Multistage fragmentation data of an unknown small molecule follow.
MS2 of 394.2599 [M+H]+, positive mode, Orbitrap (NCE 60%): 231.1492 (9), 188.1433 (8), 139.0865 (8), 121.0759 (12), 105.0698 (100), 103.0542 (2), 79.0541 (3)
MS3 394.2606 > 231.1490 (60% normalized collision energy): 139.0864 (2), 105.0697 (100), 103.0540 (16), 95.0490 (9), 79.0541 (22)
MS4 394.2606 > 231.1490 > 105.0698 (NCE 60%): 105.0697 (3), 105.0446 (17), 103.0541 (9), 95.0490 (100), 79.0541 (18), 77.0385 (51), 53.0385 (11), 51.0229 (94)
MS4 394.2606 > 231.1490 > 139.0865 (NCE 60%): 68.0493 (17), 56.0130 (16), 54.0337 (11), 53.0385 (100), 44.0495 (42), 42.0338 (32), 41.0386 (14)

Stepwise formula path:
C23H32N5O+ -(C9H13N3)-> C14H19N2O+ -(C6H10N2O)-> C8H9+
C23H32N5O+ -(C9H13N3)-> C14H19N2O+ -(C7H8)-> C7H11N2O+
1. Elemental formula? C23H31N5O
2. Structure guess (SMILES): O=C(NC1CCN(CCc2ccccc2)CC1)N1CCN(c2ccccn2)CC1
